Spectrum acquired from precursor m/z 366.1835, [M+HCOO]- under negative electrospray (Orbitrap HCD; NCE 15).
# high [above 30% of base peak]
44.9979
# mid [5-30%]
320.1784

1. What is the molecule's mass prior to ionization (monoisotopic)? 321.1853
2. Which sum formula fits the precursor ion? C18H25FN3O4-
3. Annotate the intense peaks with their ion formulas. 320.1784 C17H23FN3O2-
4. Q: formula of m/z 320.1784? C17H23FN3O2-
5. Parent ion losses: CH2O2 (formic acid from the adduct) to 320.1784
6. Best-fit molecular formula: C17H24FN3O2
7. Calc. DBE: 7
8. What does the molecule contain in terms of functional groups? amide; urea; benzene ring; pyrrolidine; aryl fluoride
9. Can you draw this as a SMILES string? CC(=O)N1CCC(CN(C)C(=O)NCc2ccc(F)c(C)c2)C1
